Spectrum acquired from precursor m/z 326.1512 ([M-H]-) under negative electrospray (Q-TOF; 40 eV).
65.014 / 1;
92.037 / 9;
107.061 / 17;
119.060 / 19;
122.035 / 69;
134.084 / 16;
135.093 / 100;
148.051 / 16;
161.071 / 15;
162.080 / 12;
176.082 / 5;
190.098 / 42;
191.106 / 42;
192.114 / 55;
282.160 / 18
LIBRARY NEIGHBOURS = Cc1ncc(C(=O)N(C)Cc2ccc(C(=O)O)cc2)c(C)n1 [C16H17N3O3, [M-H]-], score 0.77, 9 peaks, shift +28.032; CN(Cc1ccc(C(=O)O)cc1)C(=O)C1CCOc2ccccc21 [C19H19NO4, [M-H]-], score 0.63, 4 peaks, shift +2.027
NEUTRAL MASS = 327.1583
FORMULA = C18H21N3O3
FRAGMENTS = 282.160 C17H20N3O-, 192.114 C10H14N3O-, 190.098 C10H12N3O-, 135.093 C8H11N2-, 119.060 C7H7N2-
SMILES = Cc1ncc(C(=O)N(C)Cc2ccc(C(=O)O)cc2)c(C(C)C)n1
NAME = 4-({N-methyl-1-[2-methyl-4-(propan-2-yl)pyrimidin-5-yl]formamido}methyl)benzoic acid
